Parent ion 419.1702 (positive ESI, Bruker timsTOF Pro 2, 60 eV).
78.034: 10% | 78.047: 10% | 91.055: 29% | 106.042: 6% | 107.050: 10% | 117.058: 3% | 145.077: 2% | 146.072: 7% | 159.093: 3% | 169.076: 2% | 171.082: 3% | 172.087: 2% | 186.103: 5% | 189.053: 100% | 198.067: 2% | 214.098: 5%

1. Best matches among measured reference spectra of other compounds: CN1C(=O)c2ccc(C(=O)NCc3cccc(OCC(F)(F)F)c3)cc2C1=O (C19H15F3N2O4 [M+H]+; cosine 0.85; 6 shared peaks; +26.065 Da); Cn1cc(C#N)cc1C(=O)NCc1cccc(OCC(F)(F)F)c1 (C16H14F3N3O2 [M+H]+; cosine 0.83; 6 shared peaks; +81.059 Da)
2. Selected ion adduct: [M+H]+
3. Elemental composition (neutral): C21H21F3N4O2
4. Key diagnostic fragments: 91.055 = benzyl/tropylium
5. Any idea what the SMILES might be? CC(C)c1c(C(=O)NCc2cccc(OCC(F)(F)F)c2)cnn1-c1ccccn1
